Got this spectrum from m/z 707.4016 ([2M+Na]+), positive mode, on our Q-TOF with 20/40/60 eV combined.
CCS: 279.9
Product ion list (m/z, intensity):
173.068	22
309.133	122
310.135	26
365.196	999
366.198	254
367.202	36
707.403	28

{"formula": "C19H26N4O2", "fragments": "365.196 C19H26N4NaO2+, 309.133 C15H18N4NaO2+", "smiles": "C(C)(C)c1cc(C(=O)Nc2cccc(C)c2C(N)=O)nn1C(C)(C)C"}
